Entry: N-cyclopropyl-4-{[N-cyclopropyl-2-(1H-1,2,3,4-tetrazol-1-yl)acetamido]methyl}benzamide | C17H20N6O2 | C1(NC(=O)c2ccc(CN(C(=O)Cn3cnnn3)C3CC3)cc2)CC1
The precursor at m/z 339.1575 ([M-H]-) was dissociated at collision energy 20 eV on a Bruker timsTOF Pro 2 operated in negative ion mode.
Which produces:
mz <- c(108.046, 229.134, 269.128, 296.143, 311.155, 339.157)
intensity <- c(4, 100, 17, 9, 3, 8)
ion <- c("C6H6NO-", "C14H17N2O-", "C16H17N2O2-", NA, NA, "C17H19N6O2-")
